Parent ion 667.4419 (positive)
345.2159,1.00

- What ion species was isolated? [2M+Na]+
- Neutral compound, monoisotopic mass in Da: 322.2256
- Composition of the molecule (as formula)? C18H30N2O3
- Instrument: Bruker timsTOF Pro 2
- Energy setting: 40 eV
- Collision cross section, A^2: 263.1
